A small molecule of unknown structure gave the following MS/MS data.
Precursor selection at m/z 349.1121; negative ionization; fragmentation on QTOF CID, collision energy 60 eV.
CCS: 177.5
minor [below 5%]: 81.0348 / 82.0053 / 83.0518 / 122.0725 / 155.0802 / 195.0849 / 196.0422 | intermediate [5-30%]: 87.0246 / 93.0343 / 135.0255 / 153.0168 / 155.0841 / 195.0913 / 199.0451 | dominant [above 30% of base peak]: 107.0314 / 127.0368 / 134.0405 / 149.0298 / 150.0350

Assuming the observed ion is [M-H]-, M is 349.1121 + 1.0073 = 350.1194 Da.
Accurate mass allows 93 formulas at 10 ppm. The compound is C16H16F2N4O3 (+0.9 ppm, 10 rings plus double bonds).
With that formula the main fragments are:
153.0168 C8H3F2O-, loss of C8H12N4O2
135.0255 C8H4FO-, loss of C8H11FN4O2
134.0405 C8H5FN-, loss of C8H10FN3O3
127.0368 C7H5F2-, loss of C9H10N4O3
93.0343 C6H5O-, loss of C10H10F2N4O2
87.0246 C7H3-, loss of C9H12F2N4O3
81.0348 C5H5O-, loss of C11H10F2N4O2
Each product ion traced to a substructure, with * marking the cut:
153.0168 *C(=O)Cc1ccc(F)cc1F
127.0368 *Cc1ccc(F)cc1F
ID: C1C2COCC2(c2nnc(N)o2)CN1C(=O)Cc1ccc(F)cc1F  FORMULA: C16H16F2N4O3
